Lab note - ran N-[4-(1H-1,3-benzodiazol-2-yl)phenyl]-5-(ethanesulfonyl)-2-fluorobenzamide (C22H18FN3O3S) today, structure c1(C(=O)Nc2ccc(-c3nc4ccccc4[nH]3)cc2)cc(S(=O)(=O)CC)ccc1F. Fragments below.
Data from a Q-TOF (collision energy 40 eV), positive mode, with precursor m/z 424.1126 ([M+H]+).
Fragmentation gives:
123.0249 125 C7H4FO+
169.9839 22
210.0793 32
211.0873 59
331.1125 999
358.0651 32
360.0614 42 C20H11FN3OS+
378.0718 176 C20H13FN3O2S+
396.0826 135 C20H15FN3O3S+
424.1132 598 C22H19FN3O3S+
CCS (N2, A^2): 204.9
